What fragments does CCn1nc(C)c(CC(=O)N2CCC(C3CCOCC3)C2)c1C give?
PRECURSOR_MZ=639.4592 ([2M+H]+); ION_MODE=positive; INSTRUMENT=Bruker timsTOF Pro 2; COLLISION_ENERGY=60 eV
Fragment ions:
ions = [(320.2338,100),(165.1011,9),(156.1399,6),(137.1070,26)]
